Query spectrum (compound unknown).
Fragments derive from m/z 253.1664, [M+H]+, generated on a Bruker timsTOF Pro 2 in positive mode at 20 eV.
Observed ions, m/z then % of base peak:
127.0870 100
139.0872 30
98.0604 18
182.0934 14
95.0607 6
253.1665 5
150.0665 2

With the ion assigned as [M+H]+, the free molecule has mass 253.1664 - 1.0073 = 252.1591.
Against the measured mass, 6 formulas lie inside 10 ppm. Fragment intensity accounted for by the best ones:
C12H20N4O2 +2.0 ppm, 100%
C9H21FN4O3 -2.6 ppm, 0%
C7H21ClN8 +5.4 ppm, 9%
C11H24O6 +7.3 ppm, 0%
Fragment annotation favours C12H20N4O2, with a +2.0 ppm error and RDBE of 5.
MS2 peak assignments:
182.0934 C8H12N3O2+, loss of pyrrolidine (C4H9N)
139.0872 C7H11N2O+, loss of C5H10N2O
127.0870 C6H11N2O+, loss of C6H10N2O
98.0604 C5H8NO+, loss of C7H13N3O
95.0607 C5H7N2+, loss of C7H14N2O2
Hence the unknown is COCCn1cc(CNC(=O)N2CCCC2)cn1, corresponding to C12H20N4O2.
